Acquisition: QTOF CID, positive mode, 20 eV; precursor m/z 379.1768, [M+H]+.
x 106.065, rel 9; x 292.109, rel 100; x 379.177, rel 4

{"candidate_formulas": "C21H22N4O3 (+0.9 ppm), C14H28F2O9 (-1.6 ppm), C9H22F4N10S (+2.5 ppm), C13H26F4N4O2S (-4.6 ppm), C16H30F4OS2 (+5.6 ppm); 86 CHNOPSFCl formulas within 10 ppm", "formula": "C21H22N4O3", "groups": "amide; tertiary amine; benzene ring; morpholine", "smiles": "C(C(=O)Nc1ccc(CN2CCOCC2)cc1)c1n[nH]c(=O)c2ccccc12"}
